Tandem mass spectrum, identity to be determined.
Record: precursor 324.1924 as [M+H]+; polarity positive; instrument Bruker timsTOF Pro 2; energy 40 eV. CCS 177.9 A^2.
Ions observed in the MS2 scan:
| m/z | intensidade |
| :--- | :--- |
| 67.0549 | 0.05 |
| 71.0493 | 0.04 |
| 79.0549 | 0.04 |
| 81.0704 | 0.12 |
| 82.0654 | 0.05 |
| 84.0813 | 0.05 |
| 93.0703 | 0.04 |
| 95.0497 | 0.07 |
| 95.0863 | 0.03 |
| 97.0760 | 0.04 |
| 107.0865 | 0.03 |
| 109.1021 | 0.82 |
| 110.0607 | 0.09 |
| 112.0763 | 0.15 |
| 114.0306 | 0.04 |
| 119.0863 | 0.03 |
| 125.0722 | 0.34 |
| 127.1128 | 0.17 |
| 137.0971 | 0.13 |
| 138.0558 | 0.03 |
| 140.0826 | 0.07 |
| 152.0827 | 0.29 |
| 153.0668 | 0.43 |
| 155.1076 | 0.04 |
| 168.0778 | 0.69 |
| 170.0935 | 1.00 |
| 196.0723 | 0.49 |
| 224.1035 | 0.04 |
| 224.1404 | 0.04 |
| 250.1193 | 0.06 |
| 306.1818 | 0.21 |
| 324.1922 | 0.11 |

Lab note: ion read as [M+H]+, so M = 324.1924 - 1.0073 = 323.1851 Da.
Tolerance 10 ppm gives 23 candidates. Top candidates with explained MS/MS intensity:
C9H25N9O2S -0.2 ppm, 74%
C16H25N3O4 +1.9 ppm, 100%
C14H27F2N3OS +2.6 ppm, 86%
C14H22FN7O -5.8 ppm, 85%
Note: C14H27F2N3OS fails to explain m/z 153.0668, but C16H25N3O4 accounts for it as C7H9N2O2+.
Scoring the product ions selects C16H25N3O4 (mass error +1.9 ppm, RDBE 6).
Key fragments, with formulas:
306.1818 C16H24N3O3+, loss of water (H2O)
196.0723 C8H10N3O3+, loss of C8H16O
170.0935 C7H12N3O2+, loss of C9H14O2
168.0778 C7H10N3O2+, loss of C9H16O2
153.0668 C7H9N2O2+, loss of C9H17NO2
152.0827 C7H10N3O+, loss of C9H16O3
127.1128 C8H15O+, loss of C8H11N3O3
125.0722 C6H9N2O+, loss of C10H17NO3
109.1021 C8H13+, loss of C8H13N3O4
Structure: CC(C)C1OCCCC1C(=O)N1CCC(c2n[nH]c(=O)o2)CC1 (C16H25N3O4).
